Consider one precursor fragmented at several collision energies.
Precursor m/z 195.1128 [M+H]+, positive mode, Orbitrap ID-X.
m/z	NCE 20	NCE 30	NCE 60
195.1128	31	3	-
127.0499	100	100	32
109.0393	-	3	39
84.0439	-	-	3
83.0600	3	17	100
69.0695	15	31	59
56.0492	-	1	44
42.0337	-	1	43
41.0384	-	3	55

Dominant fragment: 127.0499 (C5H7N2O2+) at low energy, 83.0600 (C4H7N2+) at high energy.
Can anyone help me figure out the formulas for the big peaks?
127.0499 C5H7N2O2+, 109.0393 C5H5N2O+, 83.0600 C4H7N2+, 69.0695 C5H9+, 41.0384 C3H5+
Molecular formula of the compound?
C10H14N2O2
Name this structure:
1-cyclopentyl-5-methyl-1H-pyrazole-4-carboxylic acid
SMILES:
OC(=O)c1cnn(C2CCCC2)c1C
